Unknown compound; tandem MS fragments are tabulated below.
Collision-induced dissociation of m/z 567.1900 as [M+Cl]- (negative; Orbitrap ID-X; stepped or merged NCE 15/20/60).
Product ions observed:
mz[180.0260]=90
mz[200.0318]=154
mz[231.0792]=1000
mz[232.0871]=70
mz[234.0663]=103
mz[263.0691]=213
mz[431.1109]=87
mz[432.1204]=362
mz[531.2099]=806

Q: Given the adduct [M+Cl]-, what is the neutral mass? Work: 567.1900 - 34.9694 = 532.2206 Da.
Within 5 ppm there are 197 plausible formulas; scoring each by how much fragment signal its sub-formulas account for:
C18H32F4N8O4S +0.5 ppm, 72%
C22H36N4O9S +0.6 ppm, 72%
C26H37ClN6S2 -0.7 ppm, 69%
C29H27F3N6O +1.4 ppm, 84%
Top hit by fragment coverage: C29H27F3N6O [+1.4 ppm, RDBE 18]
The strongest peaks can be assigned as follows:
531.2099 C29H26F3N6O-, loss of hydrogen chloride (ClH)
263.0691 C15H10F3O-, loss of C14H17ClN6
232.0871 C15H10N3-, loss of C14H17ClF3N3O
Match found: C29H27F3N6O / Cc1ccc(C(=O)Nc2ccc(CN3CCN(C)CC3)c(C(F)(F)F)c2)cc1C#Cc1cnc2[nH]ncc2c1
